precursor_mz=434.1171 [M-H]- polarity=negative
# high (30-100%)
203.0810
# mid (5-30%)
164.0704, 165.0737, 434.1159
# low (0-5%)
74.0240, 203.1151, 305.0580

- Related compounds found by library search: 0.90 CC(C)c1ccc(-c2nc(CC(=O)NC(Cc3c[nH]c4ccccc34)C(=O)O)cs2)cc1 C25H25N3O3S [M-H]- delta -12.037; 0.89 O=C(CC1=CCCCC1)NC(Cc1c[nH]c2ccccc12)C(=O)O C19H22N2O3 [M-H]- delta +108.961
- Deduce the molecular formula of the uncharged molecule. C23H21N3O4S
- How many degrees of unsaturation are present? 15
- Assigned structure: C(C(=O)NC(Cc1c[nH]c2ccccc12)C(=O)O)c1csc(-c2ccc(OC)cc2)n1
- MS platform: Orbitrap ID-X
- Which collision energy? NCE 20
